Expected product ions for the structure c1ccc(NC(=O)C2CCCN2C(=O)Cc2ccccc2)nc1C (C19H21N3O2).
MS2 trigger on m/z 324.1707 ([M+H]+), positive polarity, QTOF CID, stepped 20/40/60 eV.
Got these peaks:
strong (>30%): 70.0659 [C4H8N+] 91.0548 [C7H7+] 188.1079 [C12H14NO+] 216.1028 [C13H14NO2+] 324.1712 [C19H22N3O2+]
medium (5-30%): 109.0767 [C6H9N2+] 206.1301 [C11H16N3O+] 209.1078 306.1606 [C19H20N3O+]
weak (<5%): 227.1182
